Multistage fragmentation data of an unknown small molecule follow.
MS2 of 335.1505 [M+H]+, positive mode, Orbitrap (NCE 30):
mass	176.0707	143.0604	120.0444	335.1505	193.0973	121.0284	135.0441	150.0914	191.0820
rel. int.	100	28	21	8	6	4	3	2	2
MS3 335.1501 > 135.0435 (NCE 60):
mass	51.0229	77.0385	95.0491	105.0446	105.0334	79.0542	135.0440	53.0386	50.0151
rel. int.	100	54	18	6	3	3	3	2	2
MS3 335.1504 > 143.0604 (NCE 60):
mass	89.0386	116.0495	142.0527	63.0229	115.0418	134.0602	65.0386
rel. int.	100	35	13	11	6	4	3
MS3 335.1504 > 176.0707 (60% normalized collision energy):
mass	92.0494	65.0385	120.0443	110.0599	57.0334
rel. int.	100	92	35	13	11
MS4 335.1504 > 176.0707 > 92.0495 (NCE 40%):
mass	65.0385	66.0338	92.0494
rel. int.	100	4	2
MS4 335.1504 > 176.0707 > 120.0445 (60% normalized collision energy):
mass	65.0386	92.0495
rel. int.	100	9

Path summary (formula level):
C19H19N4O2+ -(C10H12N2O2)-> C9H7N2+
C19H19N4O2+ -(C9H9N3)-> C10H10NO2+ -(C4H4O2)-> C6H6N+
C19H19N4O2+ -(C9H9N3)-> C10H10NO2+ -(C3H4O)-> C7H6NO+
FORMULA: C19H18N4O2
SMILES: c1ccc2c(C=NNC(=O)c3ccc(NC(=O)CC)cc3)c[nH]c2c1
NAME: N-(4-{[2-(1H-indol-3-ylmethylene)hydrazino]carbonyl}phenyl)propanamide
